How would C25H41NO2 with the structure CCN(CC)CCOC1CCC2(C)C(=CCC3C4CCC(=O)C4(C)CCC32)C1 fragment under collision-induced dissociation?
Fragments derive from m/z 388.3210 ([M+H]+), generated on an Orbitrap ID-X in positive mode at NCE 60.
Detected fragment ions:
strong (>30%): 93.070 [C7H9+] 95.085 [C7H11+] 97.065 [C6H9O+] 100.112 [C6H14N+] 105.070 [C8H9+] 119.086 [C9H11+] 145.101 [C11H13+] 147.117 [C11H15+]
